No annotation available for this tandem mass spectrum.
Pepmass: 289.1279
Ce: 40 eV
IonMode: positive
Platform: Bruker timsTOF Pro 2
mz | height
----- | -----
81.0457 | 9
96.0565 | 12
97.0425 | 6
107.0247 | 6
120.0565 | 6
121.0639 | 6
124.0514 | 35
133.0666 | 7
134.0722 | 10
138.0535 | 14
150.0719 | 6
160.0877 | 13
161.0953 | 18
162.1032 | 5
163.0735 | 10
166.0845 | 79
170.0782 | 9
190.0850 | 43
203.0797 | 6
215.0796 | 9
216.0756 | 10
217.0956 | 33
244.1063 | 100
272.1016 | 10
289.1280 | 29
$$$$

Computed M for [M+H]+: 289.1279 - 1.0073 = 288.1206
Mass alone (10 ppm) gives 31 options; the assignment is C12H15F3N4O, error +2.9 ppm, RDBE 6.
Fragment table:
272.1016 C12H13F3N3O+, loss of ammonia (H3N)
244.1063 C11H13F3N3+, loss of formamide (or NH3 + CO) (CH3NO)
216.0756 C9H9F3N3+, loss of C3H7NO
215.0796 C10H10F3N2+, loss of C2H6N2O
166.0845 C7H11F3N+, loss of C5H5N3O
138.0535 C5H7F3N+, loss of C7H9N3O
124.0514 C5H6N3O+, loss of C7H10F3N
Note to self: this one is NC(=O)c1cncc(N2CCCC(CC(F)(F)F)C2)n1, C12H15F3N4O.
